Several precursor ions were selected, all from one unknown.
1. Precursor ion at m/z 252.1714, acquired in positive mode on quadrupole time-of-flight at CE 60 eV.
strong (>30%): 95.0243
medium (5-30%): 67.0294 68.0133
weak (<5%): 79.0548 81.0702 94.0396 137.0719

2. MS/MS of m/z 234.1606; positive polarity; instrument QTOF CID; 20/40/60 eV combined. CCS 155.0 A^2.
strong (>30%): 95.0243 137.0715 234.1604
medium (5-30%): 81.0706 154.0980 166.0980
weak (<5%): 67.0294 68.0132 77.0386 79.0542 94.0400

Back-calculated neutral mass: 251.1641 from 252.1714 as [M+H]+; 251.1639 from 234.1606 as [M+H-H2O]+.
{"formula": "C13H21N3O2", "fragments": "from the [M+H-H2O]+ precursor, 166.0980 C8H12N3O+, 154.0980 C7H12N3O+, 137.0715 C7H9N2O+, 95.0243 C4H3N2O+, 81.0706 C6H9+", "smiles": "CC(C)n1cnc(C(=O)NCC2CCCC2O)c1", "name": "N-{[(1R,2S)-2-hydroxycyclopentyl]methyl}-1-(propan-2-yl)-1H-imidazole-4-carboxamide"}
